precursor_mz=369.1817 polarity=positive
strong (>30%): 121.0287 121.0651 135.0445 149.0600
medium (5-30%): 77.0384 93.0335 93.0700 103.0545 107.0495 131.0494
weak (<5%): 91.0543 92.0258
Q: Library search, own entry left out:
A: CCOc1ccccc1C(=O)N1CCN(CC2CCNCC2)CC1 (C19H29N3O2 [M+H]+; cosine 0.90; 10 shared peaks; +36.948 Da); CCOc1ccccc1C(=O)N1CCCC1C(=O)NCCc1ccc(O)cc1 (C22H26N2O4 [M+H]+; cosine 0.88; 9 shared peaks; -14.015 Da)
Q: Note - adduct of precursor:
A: [M+H]+
Q: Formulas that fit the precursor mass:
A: C15H30Cl2N4O2 (-0.4 ppm), C21H24N2O4 (+2.2 ppm), C11H22F2N8O4 (+3.3 ppm), C18H28ClF3O2 (+3.9 ppm), C16H33ClN2OS2 (+5.8 ppm); 67 CHNOPSFCl formulas within 10 ppm
Q: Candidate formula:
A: C21H24N2O4
Q: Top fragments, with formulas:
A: 135.0445 C8H7O2+; 121.0651 C8H9O+; 121.0287 C7H5O2+
Q: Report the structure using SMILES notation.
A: CCOc1ccccc1C(=O)N1CCN(C(=O)c2ccc(OC)cc2)CC1
Q: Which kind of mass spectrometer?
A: Bruker timsTOF Pro 2
Q: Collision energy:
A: 40 eV
Q: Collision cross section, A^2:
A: 193.0
